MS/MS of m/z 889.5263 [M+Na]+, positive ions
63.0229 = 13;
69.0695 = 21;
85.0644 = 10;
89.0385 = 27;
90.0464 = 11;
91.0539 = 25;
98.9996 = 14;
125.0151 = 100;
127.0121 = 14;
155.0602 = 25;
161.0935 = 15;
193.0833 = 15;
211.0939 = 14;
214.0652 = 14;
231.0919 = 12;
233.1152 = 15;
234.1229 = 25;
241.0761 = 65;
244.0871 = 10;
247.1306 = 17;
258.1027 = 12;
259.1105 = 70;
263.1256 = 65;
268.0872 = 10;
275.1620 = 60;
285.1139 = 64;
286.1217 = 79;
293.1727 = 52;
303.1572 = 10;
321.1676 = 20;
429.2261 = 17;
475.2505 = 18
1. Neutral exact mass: 866.5392
2. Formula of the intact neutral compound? C47H78O14
3. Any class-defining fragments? 69.0695 = prenyl cation
4. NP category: Polyketides; Polyethers; Polyether ionophores
5. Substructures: carboxylic acid, ketone, alcohol, methoxy
6. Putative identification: Dianemycin
7. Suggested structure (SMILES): COC1CCC(OC2CC(C3(C)CCC4(CC(O)C(C)C(C(C)C=C(C)C(=O)C(C)CC(C)C(=O)O)O4)O3)OC3(OC(C4OC(O)(CO)C(C)CC4C)CC3C)C2C)OC1C
8. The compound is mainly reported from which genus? Streptomyces
9. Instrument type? Orbitrap ID-X, MSn scans merged into one pseudo-MS2
10. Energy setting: NCE 20/40/45/60 merged
